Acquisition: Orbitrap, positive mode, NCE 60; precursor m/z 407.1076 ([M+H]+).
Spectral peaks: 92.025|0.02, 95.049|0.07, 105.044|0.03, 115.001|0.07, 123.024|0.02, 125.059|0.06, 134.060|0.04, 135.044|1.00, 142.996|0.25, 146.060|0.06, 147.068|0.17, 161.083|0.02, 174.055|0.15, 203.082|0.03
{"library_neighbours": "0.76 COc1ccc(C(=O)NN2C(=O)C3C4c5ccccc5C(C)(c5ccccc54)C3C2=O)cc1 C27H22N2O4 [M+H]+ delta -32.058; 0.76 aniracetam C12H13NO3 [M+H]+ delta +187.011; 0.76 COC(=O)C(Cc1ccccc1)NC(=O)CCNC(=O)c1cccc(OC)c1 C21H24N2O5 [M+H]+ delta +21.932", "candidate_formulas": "C25H17F3S (0.0 ppm), C19H19FN2O5S (+1.1 ppm), C10H20ClFN6O8 (-2.9 ppm); 104 CHNOPSFCl formulas within 5 ppm", "formula": "C19H19FN2O5S", "groups": "sulfone, methoxy, benzene ring, aryl fluoride", "smiles": "COCCNc1oc(-c2ccc(OC)cc2)nc1S(=O)(=O)c1ccc(F)cc1"}
